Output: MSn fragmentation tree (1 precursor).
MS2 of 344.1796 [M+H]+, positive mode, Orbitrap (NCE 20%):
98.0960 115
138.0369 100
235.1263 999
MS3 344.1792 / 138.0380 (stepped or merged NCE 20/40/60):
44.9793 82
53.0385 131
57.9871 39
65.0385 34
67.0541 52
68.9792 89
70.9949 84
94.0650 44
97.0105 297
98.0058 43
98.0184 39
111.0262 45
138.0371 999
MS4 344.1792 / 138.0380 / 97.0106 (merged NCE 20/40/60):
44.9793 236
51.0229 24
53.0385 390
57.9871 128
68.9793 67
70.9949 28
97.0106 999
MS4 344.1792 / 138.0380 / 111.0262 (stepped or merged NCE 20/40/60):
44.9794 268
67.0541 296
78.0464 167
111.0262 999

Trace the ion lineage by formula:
C19H26N3OS+, minus C12H18N2O gives C7H8NS+, minus C2H3N gives C5H5S+
C19H26N3OS+, minus C12H18N2O gives C7H8NS+, minus CHN gives C6H7S+
formula	C19H25N3OS
name	2-{[1-({4H,5H,6H-cyclopenta[d][1,3]thiazol-2-yl}methyl)piperidin-4-yl]methoxy}-3-methylpyridine
smiles	Cc1cccnc1OCC1CCN(Cc2nc3c(s2)CCC3)CC1
